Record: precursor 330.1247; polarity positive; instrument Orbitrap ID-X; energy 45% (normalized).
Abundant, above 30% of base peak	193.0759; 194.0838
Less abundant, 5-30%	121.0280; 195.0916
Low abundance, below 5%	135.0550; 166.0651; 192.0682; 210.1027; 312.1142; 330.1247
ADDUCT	[M+H]+
PRECURSOR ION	C20H16N3O2+
FORMULA	C20H15N3O2
GROUPS	amide, phenol, benzene ring, pyridine
NAME	N'-(acridin-9-yl)-4-hydroxybenzohydrazide
SMILES	n1c2ccccc2c(NNC(=O)c2ccc(O)cc2)c2ccccc12
